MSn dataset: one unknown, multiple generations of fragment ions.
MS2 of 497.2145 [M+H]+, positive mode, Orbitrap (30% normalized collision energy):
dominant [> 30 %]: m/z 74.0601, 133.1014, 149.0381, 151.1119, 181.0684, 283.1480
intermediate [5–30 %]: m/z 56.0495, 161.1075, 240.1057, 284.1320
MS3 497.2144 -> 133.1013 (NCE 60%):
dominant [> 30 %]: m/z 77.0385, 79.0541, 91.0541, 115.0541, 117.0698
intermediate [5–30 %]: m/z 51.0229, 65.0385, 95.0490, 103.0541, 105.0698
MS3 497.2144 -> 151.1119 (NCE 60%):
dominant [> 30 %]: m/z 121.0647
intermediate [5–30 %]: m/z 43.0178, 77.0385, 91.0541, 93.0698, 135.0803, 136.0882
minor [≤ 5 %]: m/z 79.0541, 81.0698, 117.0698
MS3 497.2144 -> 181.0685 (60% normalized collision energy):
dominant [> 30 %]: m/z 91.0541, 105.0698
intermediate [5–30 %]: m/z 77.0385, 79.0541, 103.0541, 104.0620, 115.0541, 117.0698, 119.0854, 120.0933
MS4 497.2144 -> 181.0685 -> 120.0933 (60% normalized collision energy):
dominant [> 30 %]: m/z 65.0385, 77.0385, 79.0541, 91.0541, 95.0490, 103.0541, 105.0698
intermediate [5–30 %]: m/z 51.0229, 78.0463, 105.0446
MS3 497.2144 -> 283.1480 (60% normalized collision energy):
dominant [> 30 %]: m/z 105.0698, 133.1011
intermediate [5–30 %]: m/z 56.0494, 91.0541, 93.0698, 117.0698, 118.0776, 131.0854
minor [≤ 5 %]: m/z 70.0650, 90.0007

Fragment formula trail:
C24H37N2O5S2+ -(C14H24N2O5S2)-> C10H13+
C24H37N2O5S2+ -(C14H24N2O4S)-> C10H13OS+ -(CHOS)-> C9H12+
Deduce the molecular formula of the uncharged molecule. C24H36N2O5S2. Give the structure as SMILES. Cc1cc(C)c(C)c(S(=O)(=O)NCCN(CCO)S(=O)(=O)c2c(C)c(C)cc(C)c2C)c1C.
